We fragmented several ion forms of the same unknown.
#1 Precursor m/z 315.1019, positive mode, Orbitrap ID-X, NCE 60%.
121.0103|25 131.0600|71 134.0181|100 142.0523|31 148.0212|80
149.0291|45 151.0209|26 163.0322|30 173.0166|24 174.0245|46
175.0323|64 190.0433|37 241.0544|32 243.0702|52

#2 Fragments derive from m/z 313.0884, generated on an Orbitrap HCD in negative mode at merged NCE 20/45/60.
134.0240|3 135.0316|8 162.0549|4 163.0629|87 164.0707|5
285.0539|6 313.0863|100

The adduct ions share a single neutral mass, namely 314.0946 from 315.1019 as [M+H]+; 314.0957 from 313.0884 as [M-H]-.
{"formula": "C14H14N6OS", "fragments": "from the [M+H]+ precursor, 175.0323 C9H7N2S+, 174.0245 C9H6N2S+, 173.0166 C9H5N2S+", "smiles": "c1cc(-c2csc(N3CCOCC3)n2)cc(-n2cnnn2)c1"}
